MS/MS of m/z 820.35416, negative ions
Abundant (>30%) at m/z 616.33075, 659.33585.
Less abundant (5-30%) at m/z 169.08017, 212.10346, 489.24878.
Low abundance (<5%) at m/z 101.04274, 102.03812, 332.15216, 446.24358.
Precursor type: [M+HCOO]-
Which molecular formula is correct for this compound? C40H53N7O5S2
Compound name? Cobicistat
Which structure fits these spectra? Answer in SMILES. CC(C)c1nc(CN(C)C(=O)NC(CCN2CCOCC2)C(=O)NC(CCC(Cc2ccccc2)NC(=O)OCc2cncs2)Cc2ccccc2)cs1
Instrument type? Orbitrap ID-X
Collision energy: merged NCE 15/20/60
